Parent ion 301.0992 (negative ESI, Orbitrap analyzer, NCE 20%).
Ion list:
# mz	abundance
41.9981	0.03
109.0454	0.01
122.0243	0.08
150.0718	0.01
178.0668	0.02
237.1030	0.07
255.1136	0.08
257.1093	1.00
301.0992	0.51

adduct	[M-H]-
candidate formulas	C9H23N2O5PS (-0.2 ppm), C16H15FN2O3 (-0.6 ppm), C12H19F4O2P (+2.0 ppm), C18H19ClO2 (-2.9 ppm), C19H14N2O2 (+3.1 ppm); 26 CHNOPSFCl formulas within 5 ppm
formula	C16H15FN2O3
fragments	257.1093 C15H14FN2O-; 237.1030 C15H13N2O-; 122.0243 C6H4NO2-
diagnostic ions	41.9981 = cyanate
smiles	O=C(NCCCc1cccc(F)c1)c1ccnc(C(=O)O)c1
